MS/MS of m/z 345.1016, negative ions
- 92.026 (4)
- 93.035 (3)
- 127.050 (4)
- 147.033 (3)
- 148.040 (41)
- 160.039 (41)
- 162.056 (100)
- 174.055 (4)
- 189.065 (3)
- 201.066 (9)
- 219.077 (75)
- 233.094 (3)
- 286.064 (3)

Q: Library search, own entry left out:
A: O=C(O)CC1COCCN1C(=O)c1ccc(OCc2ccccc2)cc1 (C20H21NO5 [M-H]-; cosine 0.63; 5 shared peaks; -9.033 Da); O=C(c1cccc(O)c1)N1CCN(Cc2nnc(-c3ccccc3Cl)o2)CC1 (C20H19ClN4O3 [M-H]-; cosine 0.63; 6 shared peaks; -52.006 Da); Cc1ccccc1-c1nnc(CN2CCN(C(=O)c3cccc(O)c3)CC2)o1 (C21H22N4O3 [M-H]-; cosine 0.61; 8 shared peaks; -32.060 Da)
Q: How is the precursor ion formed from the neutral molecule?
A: [M-H]-
Q: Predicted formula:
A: C18H19ClN2O3
Q: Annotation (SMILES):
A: O=C(NC1CNCC1O)c1cccc(OCc2cccc(Cl)c2)c1
Q: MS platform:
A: Bruker timsTOF Pro 2
Q: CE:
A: 40 eV
Q: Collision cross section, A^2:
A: 191.8
